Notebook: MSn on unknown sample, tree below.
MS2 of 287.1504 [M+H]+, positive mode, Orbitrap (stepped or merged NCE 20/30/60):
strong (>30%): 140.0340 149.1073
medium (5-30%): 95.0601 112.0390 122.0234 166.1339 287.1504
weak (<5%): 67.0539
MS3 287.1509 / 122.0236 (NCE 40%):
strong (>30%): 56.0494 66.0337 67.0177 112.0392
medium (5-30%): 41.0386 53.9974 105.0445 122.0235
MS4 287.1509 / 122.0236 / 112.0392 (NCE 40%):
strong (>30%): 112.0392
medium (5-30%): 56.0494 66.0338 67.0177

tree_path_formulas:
C15H19N4O2+, minus C9H15N3 gives C6H4NO2+
Question: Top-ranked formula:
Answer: C15H18N4O2
Question: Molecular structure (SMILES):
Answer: Cn1nccc1C1CCCCN1C(=O)c1ccc[nH]c1=O
